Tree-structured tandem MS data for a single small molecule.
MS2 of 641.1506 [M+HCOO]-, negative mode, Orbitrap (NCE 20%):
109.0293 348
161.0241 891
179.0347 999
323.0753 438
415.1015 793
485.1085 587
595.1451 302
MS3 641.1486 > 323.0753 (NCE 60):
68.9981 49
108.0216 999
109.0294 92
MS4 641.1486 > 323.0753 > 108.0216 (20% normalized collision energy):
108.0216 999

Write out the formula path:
C31H29O15- -(C16H14O7)-> C15H15O8- -(C9H11O6)-> C6H4O2-
What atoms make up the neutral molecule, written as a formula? C30H28O13
Please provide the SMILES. O=C1C=CC(O)(C=CC(=O)OCC2OC(Oc3ccc(O)cc3)C(O)C(OC(=O)C=CC3(O)C=CC(=O)C=C3)C2O)C=C1
